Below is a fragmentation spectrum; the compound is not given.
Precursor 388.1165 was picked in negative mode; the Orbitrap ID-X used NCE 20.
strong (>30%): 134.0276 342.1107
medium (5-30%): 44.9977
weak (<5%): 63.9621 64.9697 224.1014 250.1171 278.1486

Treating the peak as [M+HCOO]- leaves a neutral of 388.1165 - 44.9982 = 343.1183 Da.
Of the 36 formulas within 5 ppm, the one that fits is C12H20F3N3O3S (+1.6 ppm, RDBE 3).
Product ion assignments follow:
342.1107 C12H19F3N3O3S-, loss of formic acid from the adduct (CH2O2)
278.1486 C12H19F3N3O-, loss of CH2O4S
250.1171 C10H15F3N3O-, loss of C3H6O4S
134.0276 C4H8NO2S-, loss of C9H13F3N2O3
Which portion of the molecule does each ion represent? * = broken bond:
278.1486 *CCN(CC*)C(=O)NCC1CCN(CC(F)(F)F)C1
134.0276 *N1CCS(=O)(=O)CC1
Structure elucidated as O=C(NCC1CCN(CC(F)(F)F)C1)N1CCS(=O)(=O)CC1; its formula is C12H20F3N3O3S.
